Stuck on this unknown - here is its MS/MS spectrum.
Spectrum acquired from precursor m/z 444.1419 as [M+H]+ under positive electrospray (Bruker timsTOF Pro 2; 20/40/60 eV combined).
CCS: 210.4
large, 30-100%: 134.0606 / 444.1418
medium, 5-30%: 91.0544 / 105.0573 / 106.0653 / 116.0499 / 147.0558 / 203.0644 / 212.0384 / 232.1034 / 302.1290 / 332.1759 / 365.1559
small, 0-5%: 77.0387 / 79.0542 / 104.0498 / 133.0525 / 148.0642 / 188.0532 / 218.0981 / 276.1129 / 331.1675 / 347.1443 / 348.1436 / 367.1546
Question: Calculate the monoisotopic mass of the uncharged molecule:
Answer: 443.1337
Question: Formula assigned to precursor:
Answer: C22H26N3O3S2+
Question: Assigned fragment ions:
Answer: 365.1559 C21H23N3OS+, 212.0384 C9H10NO3S+, 203.0644 C11H11N2S+, 134.0606 C8H8NO+, 116.0499 C8H6N+
Question: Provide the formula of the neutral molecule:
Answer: C22H25N3O3S2
Question: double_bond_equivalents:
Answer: 12
Question: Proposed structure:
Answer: CCC(C)c1ccc(-c2csc(NC(=O)c3ccccc3N(C)S(C)(=O)=O)n2)cc1
